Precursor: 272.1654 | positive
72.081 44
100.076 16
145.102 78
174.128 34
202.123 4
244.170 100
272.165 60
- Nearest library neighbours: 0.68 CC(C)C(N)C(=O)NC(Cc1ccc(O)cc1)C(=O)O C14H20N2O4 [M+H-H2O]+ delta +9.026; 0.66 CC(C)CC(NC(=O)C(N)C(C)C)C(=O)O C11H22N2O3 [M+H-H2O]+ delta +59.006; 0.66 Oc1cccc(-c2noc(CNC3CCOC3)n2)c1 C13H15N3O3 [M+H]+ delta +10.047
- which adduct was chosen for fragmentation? [M+H-NH3]+
- What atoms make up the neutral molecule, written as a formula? C17H24N2O2
- Give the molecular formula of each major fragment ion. 244.170 C16H22NO+, 174.128 C12H16N+, 145.102 C11H13+, 100.076 C5H10NO+, 72.081 C4H10N+
- What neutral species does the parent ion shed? CO (carbon monoxide) to 244.170
- Output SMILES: CC(C)(CNC(=O)Cc1ccc2c(c1)CCCC2)C(N)=O
- Which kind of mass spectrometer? Bruker timsTOF Pro 2
- Which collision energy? 20 eV
- Collision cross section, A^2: 169.1
